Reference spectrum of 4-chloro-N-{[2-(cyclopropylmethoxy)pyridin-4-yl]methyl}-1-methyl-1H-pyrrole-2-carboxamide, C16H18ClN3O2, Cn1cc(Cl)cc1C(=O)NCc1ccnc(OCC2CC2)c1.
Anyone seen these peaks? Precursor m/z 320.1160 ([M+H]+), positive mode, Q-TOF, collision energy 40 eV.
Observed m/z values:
80.050/11[C5H6N+] 108.045/9[C6H6NO+] 114.011/5[C5H5ClN+] 116.027/25[C5H7ClN+] 123.056/7[C6H7N2O+] 128.027/2 142.006/100[C6H5ClNO+] 151.051/11[C7H7N2O2+] 266.070/8[C12H13ClN3O2+]
CCS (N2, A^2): 179.6
